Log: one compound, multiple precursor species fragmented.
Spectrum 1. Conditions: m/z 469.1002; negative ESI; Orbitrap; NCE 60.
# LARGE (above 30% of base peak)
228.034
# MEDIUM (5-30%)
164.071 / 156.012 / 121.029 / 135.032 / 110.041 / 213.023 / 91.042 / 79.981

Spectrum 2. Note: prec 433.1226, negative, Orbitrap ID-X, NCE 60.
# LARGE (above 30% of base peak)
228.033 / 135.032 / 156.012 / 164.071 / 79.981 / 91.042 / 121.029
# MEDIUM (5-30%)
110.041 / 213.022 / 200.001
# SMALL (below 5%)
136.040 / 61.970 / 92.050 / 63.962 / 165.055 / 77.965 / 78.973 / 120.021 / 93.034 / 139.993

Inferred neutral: 434.1308 from 469.1002 as [M+Cl]-, 434.1299 from 433.1226 as [M-H]-
- What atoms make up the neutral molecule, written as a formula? C21H23FN2O5S
- Fragmentation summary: from the [M-H]- precursor, 228.033 C9H10NO4S-, 156.012 C6H6NO2S-, 121.029 C7H5O2-, 91.042 C6H5N-, 79.981 H2NO2S-
- Give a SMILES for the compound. c1ccc(C(=O)OCC)cc1S(=O)(=O)N1CCC(C(=O)Nc2ccc(F)cc2)CC1
